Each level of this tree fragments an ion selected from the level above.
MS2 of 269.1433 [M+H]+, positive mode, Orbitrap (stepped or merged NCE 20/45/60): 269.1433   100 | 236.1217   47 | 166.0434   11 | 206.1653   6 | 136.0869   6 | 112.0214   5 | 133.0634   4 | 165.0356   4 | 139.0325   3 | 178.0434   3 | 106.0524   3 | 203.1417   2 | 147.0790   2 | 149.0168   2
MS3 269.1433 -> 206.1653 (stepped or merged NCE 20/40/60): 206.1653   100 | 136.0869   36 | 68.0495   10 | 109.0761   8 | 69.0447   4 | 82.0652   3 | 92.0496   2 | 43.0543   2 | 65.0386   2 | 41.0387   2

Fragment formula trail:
C12H21N4OS+ -(HNOS)-> C12H20N3+
Formula: C12H20N4OS
Smiles: CC(C)CCNc1ncnc2c1S(=N)(=O)CCC2
